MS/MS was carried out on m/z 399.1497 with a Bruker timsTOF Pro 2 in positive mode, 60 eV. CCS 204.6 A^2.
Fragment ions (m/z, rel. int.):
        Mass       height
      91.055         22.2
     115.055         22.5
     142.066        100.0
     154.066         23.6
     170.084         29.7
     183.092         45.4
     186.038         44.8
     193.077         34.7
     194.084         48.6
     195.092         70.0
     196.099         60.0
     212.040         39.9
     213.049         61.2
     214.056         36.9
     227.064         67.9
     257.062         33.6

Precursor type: [M+H]+. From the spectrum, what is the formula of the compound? C20H22N4O3S. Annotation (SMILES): c1(C(=O)NC2CCN(C(=O)OC)C2)cc2c(C)nn(-c3ccccc3C)c2s1.
